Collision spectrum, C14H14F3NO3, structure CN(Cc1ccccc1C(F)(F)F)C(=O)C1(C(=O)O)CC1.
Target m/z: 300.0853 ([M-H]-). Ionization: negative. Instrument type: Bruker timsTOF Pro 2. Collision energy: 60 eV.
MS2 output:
strong (>30%): 101.040 139.054 145.027
medium (5-30%): 68.996 83.050 105.016 116.051 126.034 133.036 133.043 134.040 152.050 159.062 166.067 168.044 181.052 186.053 194.064 199.026 200.049
